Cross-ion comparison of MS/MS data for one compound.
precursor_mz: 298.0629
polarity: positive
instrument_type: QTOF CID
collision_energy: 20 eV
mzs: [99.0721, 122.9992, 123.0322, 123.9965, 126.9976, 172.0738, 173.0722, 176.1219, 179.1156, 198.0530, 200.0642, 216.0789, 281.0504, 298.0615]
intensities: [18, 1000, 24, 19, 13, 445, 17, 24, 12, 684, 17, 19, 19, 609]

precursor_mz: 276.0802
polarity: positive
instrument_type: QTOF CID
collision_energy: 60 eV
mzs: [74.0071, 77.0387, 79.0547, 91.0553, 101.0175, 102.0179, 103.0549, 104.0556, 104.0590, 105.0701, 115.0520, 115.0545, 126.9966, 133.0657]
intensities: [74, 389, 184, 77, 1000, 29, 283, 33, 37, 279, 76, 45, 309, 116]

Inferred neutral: 275.0737 from 298.0629 as [M+Na]+, 275.0729 from 276.0802 as [M+H]+
1. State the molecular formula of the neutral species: C13H13N3O2S
2. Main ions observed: from the [M+H]+ precursor, 126.9966 C4H3N2OS+, 105.0701 C8H9+, 103.0549 C8H7+, 101.0175 C3H5N2S+, 77.0387 C6H5+
3. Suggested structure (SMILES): O=C(Nc1nccs1)NC1c2ccccc2CC1O
